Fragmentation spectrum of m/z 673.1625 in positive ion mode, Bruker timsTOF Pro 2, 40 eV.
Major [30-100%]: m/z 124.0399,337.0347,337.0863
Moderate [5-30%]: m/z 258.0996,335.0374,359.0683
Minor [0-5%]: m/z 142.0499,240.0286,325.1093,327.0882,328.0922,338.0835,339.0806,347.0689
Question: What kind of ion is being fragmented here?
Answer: [2M+H]+
Question: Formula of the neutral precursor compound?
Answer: C15H16N2O5S
Question: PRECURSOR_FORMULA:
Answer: C30H33N4O10S2+
Question: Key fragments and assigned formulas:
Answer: 124.0399 C6H6NO2+
Question: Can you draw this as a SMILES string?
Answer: CCc1ocnc1C(=O)N1CCOc2ccc(S(C)(=O)=O)cc21
